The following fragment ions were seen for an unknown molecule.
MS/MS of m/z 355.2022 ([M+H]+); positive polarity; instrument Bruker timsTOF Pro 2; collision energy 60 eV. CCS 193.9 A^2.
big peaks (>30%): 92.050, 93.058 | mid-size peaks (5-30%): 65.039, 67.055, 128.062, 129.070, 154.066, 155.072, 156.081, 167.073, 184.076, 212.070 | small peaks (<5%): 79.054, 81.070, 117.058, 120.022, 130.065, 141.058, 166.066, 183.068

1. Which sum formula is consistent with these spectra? C21H26N2O3
2. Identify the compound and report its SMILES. CC(C)C1CC(NC(=O)c2cccc(OCc3cccnc3)c2)CCO1
